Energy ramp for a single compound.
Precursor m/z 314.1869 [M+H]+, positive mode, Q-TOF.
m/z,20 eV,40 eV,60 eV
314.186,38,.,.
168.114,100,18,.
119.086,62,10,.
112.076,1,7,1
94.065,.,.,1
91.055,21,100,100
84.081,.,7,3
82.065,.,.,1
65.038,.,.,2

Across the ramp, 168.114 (C8H14N3O+) is the base peak at the low end and 91.055 (C7H7+) at the high end.
Question: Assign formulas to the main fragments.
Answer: 168.114 C8H14N3O+; 119.086 C9H11+; 91.055 C7H7+
Question: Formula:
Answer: C18H23N3O2
Question: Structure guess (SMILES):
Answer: CCC(C(=O)N1CCC(c2nc(C)no2)CC1)c1ccccc1
